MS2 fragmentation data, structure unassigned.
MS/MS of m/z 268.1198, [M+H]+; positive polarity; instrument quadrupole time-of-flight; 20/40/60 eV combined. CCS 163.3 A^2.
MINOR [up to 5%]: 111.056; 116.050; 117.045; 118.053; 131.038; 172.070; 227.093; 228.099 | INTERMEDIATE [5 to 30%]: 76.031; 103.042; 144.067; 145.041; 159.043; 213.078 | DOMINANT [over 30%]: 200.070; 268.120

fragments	228.099 C12H12N4O+; 227.093 C12H11N4O+; 213.078 C11H9N4O+; 200.070 C10H8N4O+
formula	C14H13N5O
smiles	C(C)Cc1nc2c3ccccc3n(CC#N)c(=O)n2n1
